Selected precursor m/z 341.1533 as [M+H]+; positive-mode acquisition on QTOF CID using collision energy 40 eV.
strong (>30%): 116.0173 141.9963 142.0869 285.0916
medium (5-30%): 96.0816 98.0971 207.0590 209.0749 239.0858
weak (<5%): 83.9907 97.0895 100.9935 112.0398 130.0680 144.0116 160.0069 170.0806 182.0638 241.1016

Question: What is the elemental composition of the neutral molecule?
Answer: C16H24N2O4S
Question: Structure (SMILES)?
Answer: COc1cc(C(=O)N2CCCC(C)C2C(=O)OC(C)(C)C)sn1
